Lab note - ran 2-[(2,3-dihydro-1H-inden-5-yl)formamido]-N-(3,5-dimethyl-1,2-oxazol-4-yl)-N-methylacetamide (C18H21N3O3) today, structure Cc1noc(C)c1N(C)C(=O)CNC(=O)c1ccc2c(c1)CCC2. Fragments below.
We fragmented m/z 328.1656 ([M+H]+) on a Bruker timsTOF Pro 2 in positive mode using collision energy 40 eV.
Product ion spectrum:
INTENSE (> 30 %): m/z 145.0654 [C10H9O+]
MODERATE (5–30 %): m/z 115.0548 [C9H7+]; 117.0702 [C9H9+]
FAINT (≤ 5 %): m/z 91.0547 [C7H7+]
CCS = 184.5
